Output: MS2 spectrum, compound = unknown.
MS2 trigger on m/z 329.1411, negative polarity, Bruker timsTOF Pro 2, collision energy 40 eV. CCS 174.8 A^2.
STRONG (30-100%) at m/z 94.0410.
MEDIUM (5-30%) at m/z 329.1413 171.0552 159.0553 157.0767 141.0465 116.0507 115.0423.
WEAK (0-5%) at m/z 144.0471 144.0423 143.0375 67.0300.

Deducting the [M-H]- adduct from the precursor gives 329.1411 + 1.0073 = 330.1484 Da.
Accurate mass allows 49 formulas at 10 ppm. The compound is C20H18N4O (+1.0 ppm, 14 rings plus double bonds).
Explained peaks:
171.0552 C10H7N2O-, loss of C10H10N2
159.0553 C9H7N2O-, loss of C11H10N2
157.0767 C10H9N2-, loss of C10H8N2O
144.0471 C9H6NO-, loss of C11H11N3
141.0465 C9H5N2-, loss of C11H12N2O
116.0507 C8H6N-, loss of C12H11N3O
115.0423 C8H5N-, loss of C12H12N3O
94.0410 C4H4N3-, loss of C16H13NO
The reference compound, O=C(NCc1nccn1Cc1ccccc1)c1cccc2cc[nH]c12, has the formula C20H18N4O.
